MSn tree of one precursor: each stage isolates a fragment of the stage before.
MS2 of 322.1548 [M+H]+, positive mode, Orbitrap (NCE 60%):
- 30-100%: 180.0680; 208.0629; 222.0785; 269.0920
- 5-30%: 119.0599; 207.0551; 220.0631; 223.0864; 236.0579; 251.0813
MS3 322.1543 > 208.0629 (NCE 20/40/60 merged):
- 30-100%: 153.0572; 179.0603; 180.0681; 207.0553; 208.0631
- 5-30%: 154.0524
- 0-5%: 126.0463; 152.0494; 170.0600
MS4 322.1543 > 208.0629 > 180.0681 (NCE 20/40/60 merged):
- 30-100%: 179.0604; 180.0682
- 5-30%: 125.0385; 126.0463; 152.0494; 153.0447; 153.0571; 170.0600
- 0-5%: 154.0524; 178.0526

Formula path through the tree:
C19H20N3O2+ -(C6H12NO)-> C13H8N2O+ -(CO)-> C12H8N2+
1. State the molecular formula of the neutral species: C19H19N3O2
2. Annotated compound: 1-[3-(4-METHOXYPHENYL)IMIDAZO[1,2-A]PYRIDINE-2-CARBONYL]PYRROLIDINE
3. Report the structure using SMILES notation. COc1ccc(-c2c(C(=O)N3CCCC3)nc3ccccn23)cc1
